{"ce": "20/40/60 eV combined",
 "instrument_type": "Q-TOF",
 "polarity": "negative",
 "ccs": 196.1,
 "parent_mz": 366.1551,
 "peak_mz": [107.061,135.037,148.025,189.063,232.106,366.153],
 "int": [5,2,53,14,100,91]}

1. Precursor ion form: [M-H]-
2. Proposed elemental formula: C17H20F3N5O
3. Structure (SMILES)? Cc1cnccc1NC(=O)N(C)CC1CCc2nc(C(F)(F)F)cn2C1
